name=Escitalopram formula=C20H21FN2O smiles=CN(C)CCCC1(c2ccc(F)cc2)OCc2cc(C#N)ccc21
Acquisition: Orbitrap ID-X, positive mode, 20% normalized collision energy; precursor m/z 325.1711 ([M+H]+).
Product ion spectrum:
58.0651  3 [C3H8N+] / 109.0446  32 [C7H6F+] / 116.0493  4 [C8H6N+] / 166.0649  2 [C12H8N+] / 262.1024  28 [C18H13FN+] / 280.1136  4 [C18H15FNO+] / 325.1707  100 [C20H22FN2O+]
